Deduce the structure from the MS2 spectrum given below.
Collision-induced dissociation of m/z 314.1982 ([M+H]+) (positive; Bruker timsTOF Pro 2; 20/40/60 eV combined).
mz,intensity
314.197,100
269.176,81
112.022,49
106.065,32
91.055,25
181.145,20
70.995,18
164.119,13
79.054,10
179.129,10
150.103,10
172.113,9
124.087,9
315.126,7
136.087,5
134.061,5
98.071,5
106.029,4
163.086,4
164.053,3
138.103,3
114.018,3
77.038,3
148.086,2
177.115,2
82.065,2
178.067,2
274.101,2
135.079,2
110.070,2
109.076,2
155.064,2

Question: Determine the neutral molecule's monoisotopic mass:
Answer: 313.1903
Question: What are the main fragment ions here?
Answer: 269.176 C16H21N4+; 181.145 C9H17N4+; 164.119 C9H14N3+; 106.065 C7H8N+; 91.055 C7H7+
Question: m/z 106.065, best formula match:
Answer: C7H8N+
Question: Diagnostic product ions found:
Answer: 91.055 = benzyl/tropylium
Question: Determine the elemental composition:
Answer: C17H23N5O
Question: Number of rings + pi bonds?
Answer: 9
Question: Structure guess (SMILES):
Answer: CCc1nc(C2CCN(C(C(N)=O)c3ccccc3)CC2)n[nH]1
